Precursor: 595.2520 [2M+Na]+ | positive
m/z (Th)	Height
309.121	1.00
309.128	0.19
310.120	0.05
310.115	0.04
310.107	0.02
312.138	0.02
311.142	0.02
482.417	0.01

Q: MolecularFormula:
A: C16H18N2O3
Q: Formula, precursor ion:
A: C32H36N4NaO6+
Q: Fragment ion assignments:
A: 309.121 C16H18N2NaO3+
Q: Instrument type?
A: Bruker timsTOF Pro 2
Q: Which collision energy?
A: stepped 20/40 eV
Q: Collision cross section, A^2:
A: 238.1
